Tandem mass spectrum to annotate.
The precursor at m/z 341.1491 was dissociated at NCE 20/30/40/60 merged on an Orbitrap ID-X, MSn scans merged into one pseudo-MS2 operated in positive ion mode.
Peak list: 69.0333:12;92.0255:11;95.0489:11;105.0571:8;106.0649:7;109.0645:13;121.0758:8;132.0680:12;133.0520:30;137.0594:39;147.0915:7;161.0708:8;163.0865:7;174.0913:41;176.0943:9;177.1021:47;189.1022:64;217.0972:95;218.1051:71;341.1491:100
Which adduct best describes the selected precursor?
[M+H]+
What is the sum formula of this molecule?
C19H20N2O4
What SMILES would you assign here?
COc1ccc(OCC(=O)Nc2ccc(N3CCCC3=O)cc2)cc1
